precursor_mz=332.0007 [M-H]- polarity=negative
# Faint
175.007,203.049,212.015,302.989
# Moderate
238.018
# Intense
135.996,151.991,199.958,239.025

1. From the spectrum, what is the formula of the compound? C13H8ClN5O2S
2. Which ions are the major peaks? 199.958 C7H3ClNO2S-, 135.996 C7H3ClN-
3. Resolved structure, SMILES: N#Cc1ccc(S(=O)(=O)Nc2ccc3[nH]nnc3c2)cc1Cl
4. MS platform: Bruker timsTOF Pro 2
5. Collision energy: 40 eV
6. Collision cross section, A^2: 170.4
